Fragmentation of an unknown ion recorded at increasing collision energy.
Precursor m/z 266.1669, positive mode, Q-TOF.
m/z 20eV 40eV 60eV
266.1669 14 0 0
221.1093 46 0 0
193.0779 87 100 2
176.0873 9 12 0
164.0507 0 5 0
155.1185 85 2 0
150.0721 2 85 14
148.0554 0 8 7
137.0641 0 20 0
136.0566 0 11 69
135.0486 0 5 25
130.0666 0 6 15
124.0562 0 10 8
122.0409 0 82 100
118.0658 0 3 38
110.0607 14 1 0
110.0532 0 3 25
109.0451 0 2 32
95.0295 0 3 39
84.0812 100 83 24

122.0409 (C7H5FN+) becomes the base peak at high energy, while 84.0812 (C5H10N+) holds that role at low energy.
1. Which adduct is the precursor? [M+H]+
2. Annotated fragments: 221.1093 C12H14FN2O+; 193.0779 C10H10FN2O+; 176.0873 C11H11FN+; 155.1185 C8H15N2O+; 150.0721 C9H9FN+; 137.0641 C8H8FN+; 136.0566 C8H7FN+; 135.0486 C8H6FN+
3. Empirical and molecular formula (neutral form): C14H20FN3O
4. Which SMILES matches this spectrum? CCNC(=O)N1CCC(Nc2ccccc2F)CC1
